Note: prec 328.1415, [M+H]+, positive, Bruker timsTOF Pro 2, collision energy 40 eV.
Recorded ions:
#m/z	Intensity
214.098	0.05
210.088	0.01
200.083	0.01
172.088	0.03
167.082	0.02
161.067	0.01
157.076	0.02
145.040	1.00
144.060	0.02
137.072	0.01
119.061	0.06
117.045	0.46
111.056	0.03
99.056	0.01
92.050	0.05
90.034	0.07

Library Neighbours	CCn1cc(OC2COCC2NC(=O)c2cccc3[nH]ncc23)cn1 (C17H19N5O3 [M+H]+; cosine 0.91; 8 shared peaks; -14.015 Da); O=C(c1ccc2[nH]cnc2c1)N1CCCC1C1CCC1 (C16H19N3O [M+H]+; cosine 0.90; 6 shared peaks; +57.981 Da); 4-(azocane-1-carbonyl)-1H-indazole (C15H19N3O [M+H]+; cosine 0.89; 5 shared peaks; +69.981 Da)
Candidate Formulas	C8H19ClFN9O2 (+2.4 ppm), C16H17N5O3 (+3.3 ppm), C12H23ClFN3O4 (-5.8 ppm), C11H18ClN9O (+5.9 ppm), C15H21NO7 (+7.4 ppm); 40 CHNOPSFCl formulas within 10 ppm
Formula	C16H17N5O3
Rdbe	11
Groups	amide; pyridine; imidazole; pyrazole
Smiles	Cn1cc(OC2COCC2NC(=O)c2ncc3ccccn23)cn1
